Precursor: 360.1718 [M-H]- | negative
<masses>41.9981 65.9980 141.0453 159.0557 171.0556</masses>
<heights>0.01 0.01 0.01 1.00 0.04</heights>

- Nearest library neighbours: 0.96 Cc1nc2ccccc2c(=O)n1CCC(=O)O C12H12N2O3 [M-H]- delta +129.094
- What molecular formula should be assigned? C22H23N3O2
- Peak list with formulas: 171.0556 C10H7N2O-; 159.0557 C9H7N2O-
- What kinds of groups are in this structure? amide; benzene ring; pyrimidine
- Structural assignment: CC1CN(C(=O)CCCc2nc3ccccc3c(=O)[nH]2)Cc2ccccc21
- Instrument: Orbitrap ID-X
- Collision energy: NCE 60
